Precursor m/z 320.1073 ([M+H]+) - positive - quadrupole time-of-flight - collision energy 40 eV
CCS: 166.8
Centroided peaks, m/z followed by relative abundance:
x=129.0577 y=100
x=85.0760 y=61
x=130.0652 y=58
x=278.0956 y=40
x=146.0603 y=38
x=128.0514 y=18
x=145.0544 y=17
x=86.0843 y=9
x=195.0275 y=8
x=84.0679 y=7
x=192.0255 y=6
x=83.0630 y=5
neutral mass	319.0991
precursor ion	C15H18N3O3S+
fragments	130.0652 C9H8N+; 129.0577 C9H7N+; 85.0760 C4H9N2+
formula	C15H17N3O3S
rdbe	9
groups	amide; sulfonamide; benzene ring; pyridine; piperazine
smiles	CC(=O)N1CCN(S(=O)(=O)c2cccc3cnccc23)CC1
